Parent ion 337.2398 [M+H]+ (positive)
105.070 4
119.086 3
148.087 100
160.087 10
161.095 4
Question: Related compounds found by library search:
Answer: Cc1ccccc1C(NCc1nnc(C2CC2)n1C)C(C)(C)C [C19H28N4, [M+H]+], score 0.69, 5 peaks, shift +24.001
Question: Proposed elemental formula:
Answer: C21H28N4
Question: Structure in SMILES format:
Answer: Cc1cccc(C(NCc2cnc3nc(C)cc(C)n23)C(C)(C)C)c1
Question: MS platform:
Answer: Bruker timsTOF Pro 2
Question: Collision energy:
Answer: 40 eV
Question: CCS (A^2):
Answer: 177.6
